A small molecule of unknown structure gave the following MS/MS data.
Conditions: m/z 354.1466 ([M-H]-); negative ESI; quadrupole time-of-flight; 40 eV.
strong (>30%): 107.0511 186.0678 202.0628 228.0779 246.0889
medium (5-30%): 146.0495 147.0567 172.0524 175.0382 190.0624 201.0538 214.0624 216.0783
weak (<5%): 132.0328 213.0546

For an [M-H]- ion, the uncharged species has mass 354.1466 + 1.0073 = 355.1539 Da.
Only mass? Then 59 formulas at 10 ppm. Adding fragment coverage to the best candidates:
C19H21N3O4 +1.9 ppm, 100%
C13H22N7O3P +4.8 ppm, 100%
C17H18FN7O -5.1 ppm, 100%
C12H18FN9O3 +6.2 ppm, 100%
Rather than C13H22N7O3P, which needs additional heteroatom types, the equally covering C19H21N3O4 is selected (+1.9 ppm, RDBE 11).
Interpretation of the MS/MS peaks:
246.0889 C12H12N3O3-, loss of C7H8O
228.0779 C12H10N3O2-, loss of C7H10O2
216.0783 C11H10N3O2-, loss of C8H10O2
202.0628 C10H8N3O2-, loss of C9H12O2
186.0678 C10H8N3O-, loss of C9H12O3
147.0567 C8H7N2O-, loss of C11H13NO3
107.0511 C7H7O-, loss of C12H13N3O3
Which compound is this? N-[2-hydroxy-3-(3-methylphenoxy)propyl]-1-methyl-2-oxo-2,3-dihydro-1H-1,3-benzodiazole-5-carboxamide, C19H21N3O4, SMILES Cc1cccc(OCC(O)CNC(=O)c2ccc3c(c2)[nH]c(=O)n3C)c1.
